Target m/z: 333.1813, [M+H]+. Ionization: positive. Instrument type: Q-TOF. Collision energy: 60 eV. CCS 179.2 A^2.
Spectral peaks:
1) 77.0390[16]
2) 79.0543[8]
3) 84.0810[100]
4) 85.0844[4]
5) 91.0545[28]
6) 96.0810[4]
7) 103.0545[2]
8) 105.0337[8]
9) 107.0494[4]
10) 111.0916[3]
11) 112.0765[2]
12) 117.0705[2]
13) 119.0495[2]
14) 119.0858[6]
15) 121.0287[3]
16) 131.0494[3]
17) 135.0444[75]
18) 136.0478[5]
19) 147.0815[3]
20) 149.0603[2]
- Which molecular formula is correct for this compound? C18H24N2O4
- Structural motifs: amide, lactam, benzene ring
- Compound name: 2-[(2,2-dimethyl-2,3-dihydro-1-benzofuran-7-yl)oxy]-N-(2-oxoazepan-3-yl)acetamide
- Inferred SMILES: CC1(C)Cc2cccc(OCC(=O)NC3CCCCNC3=O)c2O1
